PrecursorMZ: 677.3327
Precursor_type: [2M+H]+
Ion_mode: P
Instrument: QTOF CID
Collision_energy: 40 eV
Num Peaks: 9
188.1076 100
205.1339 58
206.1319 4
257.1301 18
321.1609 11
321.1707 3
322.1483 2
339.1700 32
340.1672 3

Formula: C20H22N2O3
Precursor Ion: C40H45N4O6+
Fragments: 339.1700 C20H23N2O3+; 321.1609 C20H21N2O2+; 257.1301 C15H17N2O2+; 205.1339 C12H17N2O+; 188.1076 C12H14NO+
Groups: amide; phenol; benzene ring
Smiles: C(NC(=O)Cc1ccccc1O)c1cccc(NC(=O)C2CCC2)c1
